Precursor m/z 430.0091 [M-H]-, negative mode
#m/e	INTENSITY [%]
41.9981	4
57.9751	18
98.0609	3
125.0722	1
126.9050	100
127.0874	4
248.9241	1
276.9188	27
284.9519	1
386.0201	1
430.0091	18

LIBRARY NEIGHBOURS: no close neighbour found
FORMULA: C15H18IN3O2S
SMILES: CCC1C(=O)NCCN1C(=S)NC(=O)c1ccc(C)c(I)c1
INSTRUMENT: Orbitrap ID-X, MSn scans merged into one pseudo-MS2
COLLISION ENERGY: NCE 20/40/45/60 merged
